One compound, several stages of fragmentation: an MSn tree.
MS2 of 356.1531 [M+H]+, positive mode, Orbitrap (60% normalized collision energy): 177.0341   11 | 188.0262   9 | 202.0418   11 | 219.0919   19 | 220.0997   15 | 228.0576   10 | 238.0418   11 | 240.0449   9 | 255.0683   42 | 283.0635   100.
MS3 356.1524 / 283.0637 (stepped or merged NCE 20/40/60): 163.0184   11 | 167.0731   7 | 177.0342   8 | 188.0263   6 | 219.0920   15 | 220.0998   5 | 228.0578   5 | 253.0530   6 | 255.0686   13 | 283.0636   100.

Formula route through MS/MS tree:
C20H23ClN3O+, minus C4H11N gives C16H12ClN2O+
- State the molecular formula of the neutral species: C20H22ClN3O
- Chemical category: Organoheterocyclic compounds > Quinolines and derivatives > Aminoquinolines and derivatives
- Which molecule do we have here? amodiaquine
- Identify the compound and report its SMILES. CCN(CC)Cc1cc(Nc2ccnc3cc(Cl)ccc23)ccc1O
